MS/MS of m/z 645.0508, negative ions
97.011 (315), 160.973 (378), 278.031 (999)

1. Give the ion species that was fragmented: [2M-H]-
2. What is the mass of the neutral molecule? 323.0286
3. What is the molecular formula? C14H13NO4S2
4. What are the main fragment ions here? 278.031 C13H12NO2S2-; 160.973 C5H5O2S2-; 97.011 C5H5S-
5. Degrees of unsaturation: 9
6. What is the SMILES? Cc1ccc(S(=O)(=O)N2CC(C(=O)O)c3ccccc32)s1
7. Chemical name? 1-[(5-methylthiophen-2-yl)sulfonyl]-2,3-dihydro-1H-indole-3-carboxylic acid
8. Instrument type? Bruker timsTOF Pro 2
9. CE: 60 eV
10. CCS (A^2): 223.8
